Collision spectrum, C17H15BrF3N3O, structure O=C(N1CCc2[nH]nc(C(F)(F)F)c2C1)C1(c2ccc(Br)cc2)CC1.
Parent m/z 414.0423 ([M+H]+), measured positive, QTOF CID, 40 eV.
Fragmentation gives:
strong (>30%): 116.062 168.965 [C7H6Br+] 190.059 [C7H7F3N3+] 194.981
medium (5-30%): 115.055 [C9H7+] 118.078 146.074 155.042 [C7H5F2N2+] 175.049 [C7H6F3N2+] 196.996 [C9H10Br+] 198.048 [C8H6F2N3O+] 218.054 [C8H7F3N3O+] 224.007 [C10H11BrN+] 386.048 [C16H16BrF3N3+]
weak (<5%): 170.054 222.975 [C10H8BrO+]
CCS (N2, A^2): 179.9
